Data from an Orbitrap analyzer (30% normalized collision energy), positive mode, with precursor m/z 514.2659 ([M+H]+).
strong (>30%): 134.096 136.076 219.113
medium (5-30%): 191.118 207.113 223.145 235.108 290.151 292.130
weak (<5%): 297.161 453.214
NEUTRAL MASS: 513.2587
FORMULA: C26H35N5O6
NAME: DAMGO
SMILES: CC(NC(=O)C(N)Cc1ccc(O)cc1)C(=O)NCC(=O)N(C)C(Cc1ccccc1)C(=O)NCCO
